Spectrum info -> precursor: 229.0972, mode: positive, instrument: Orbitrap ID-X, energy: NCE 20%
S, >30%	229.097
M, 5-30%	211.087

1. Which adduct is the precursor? [M+H]+
2. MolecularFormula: C13H12N2O2
3. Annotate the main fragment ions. 211.087 C13H11N2O+
4. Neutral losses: H2O (water) to 211.087
5. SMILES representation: O=C(O)c1cc(C2CC2)nn1-c1ccccc1
6. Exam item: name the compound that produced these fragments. 3-cyclopropyl-1-phenyl-1H-pyrazole-5-carboxylic acid
